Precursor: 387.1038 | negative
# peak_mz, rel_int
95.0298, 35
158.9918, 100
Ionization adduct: [M+HCOO]-. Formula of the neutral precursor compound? C15H19FN2O4S. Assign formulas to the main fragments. 158.9918 C6H4FO2S-, 95.0298 C6H4F-. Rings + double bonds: 7. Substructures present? amide; sulfone; benzene ring; piperidine; aryl fluoride. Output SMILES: C1CC(C(N)=O)CCN1C(=O)CCS(=O)(=O)c1ccc(F)cc1. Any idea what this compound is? 1-[3-(4-fluorobenzenesulfonyl)propanoyl]piperidine-4-carboxamide. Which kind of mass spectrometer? Bruker timsTOF Pro 2. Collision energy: 40 eV. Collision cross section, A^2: 182.4.
